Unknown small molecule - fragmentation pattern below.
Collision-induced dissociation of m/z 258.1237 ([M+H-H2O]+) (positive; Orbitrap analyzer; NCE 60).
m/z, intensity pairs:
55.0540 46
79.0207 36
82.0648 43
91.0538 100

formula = C14H17N3O3
smiles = NC(=O)C1CCC2CN1C(=O)N2OCc1ccccc1
